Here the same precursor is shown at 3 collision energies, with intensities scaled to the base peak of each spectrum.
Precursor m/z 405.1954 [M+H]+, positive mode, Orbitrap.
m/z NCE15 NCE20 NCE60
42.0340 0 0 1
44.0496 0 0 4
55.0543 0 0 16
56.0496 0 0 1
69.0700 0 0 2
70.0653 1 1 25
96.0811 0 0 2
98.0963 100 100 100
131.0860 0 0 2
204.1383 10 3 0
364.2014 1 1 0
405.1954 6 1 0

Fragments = 204.1383 C13H18NO+, 98.0963 C6H12N+, 70.0653 C4H8N+, 55.0543 C4H7+
Formula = C20H28N4O3S
Smiles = CN1CCC(Oc2ccc(CNS(=O)(=O)c3cn4c(n3)CCCC4)cc2)CC1
Name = N-({4-[(1-methylpiperidin-4-yl)oxy]phenyl}methyl)-5H,6H,7H,8H-imidazo[1,2-a]pyridine-2-sulfonamide
